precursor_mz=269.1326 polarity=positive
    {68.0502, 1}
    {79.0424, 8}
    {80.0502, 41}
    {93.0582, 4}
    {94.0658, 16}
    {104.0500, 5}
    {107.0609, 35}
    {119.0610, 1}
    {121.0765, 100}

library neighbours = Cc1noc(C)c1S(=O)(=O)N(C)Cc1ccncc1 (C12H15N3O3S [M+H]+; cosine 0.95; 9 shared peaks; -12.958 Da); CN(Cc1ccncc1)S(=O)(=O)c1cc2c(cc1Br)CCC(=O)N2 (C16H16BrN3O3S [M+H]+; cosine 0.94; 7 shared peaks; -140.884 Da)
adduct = [M+H]+
formula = C13H20N2O2S
fragments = 121.0765 C7H9N2+; 107.0609 C6H7N2+; 104.0500 C7H6N+; 94.0658 C6H8N+; 93.0582 C6H7N+; 80.0502 C5H6N+; 79.0424 C5H5N+
smiles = CN(Cc1ccncc1)S(=O)(=O)CCC1CCC1
instrument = Bruker timsTOF Pro 2
collision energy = 40 eV
ccs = 171.6
